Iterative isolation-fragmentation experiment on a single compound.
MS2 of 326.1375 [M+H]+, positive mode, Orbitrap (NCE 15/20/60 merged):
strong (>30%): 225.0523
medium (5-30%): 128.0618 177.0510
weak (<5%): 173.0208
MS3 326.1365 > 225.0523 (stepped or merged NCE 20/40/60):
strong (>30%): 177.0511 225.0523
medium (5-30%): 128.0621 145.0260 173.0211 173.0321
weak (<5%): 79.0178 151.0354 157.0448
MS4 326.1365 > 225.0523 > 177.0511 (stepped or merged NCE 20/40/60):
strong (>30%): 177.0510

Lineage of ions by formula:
C17H19F3NO2+ -(C5H11NO)-> C12H8F3O+ -(CHFO)-> C11H7F2+
Determine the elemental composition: C17H18F3NO2
Canonical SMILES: FC(F)(F)c1cccc(-c2ccc(CNCC3CCCO3)o2)c1
